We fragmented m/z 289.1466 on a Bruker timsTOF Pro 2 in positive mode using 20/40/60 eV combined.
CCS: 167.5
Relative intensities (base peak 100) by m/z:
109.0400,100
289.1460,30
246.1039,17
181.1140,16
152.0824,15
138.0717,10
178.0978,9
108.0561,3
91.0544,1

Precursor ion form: [M+H]+
Deduce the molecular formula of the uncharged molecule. C15H17FN4O
SMILES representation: Cc1cc(C(=O)N2CCN(c3ccccc3F)CC2)[nH]n1
